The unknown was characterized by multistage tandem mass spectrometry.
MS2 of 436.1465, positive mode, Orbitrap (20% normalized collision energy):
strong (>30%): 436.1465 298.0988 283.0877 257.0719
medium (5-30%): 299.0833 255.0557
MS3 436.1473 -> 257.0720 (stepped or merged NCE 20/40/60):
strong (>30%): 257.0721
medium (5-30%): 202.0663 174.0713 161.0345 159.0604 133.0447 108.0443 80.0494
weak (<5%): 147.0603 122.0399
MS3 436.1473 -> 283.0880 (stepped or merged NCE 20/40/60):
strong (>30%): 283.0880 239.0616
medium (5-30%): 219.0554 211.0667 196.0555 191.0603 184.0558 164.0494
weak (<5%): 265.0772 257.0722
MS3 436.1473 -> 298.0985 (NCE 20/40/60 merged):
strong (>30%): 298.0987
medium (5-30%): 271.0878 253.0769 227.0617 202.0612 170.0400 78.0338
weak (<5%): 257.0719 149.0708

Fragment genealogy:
C24H20F2N3O3+ -(C10H10FNO)-> C14H10FN2O2+
C24H20F2N3O3+ -(C8H8FNO)-> C16H12FN2O2+
C24H20F2N3O3+ -(C8H7FO)-> C16H13FN3O2+
- What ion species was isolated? [M+H]+
- Provide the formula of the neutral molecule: C24H19F2N3O3
- Any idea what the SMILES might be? N1(C(=O)c2cc(-c3ccc(F)cc3)nc3onc(C)c23)CCOC(c2cccc(F)c2)C1
